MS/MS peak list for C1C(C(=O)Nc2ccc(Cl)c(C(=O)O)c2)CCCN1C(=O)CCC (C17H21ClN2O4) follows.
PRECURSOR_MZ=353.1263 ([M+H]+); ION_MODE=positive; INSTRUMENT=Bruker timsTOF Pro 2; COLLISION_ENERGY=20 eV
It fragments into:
| mz | height |
| :-: | :-: |
| 84.081 | 10 |
| 112.076 | 33 |
| 154.006 | 3 |
| 154.123 | 27 |
| 182.118 | 100 |
| 265.075 | 4 |
| 283.085 | 22 |
| 335.117 | 47 |
| 353.127 | 33 |
CCS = 185.3
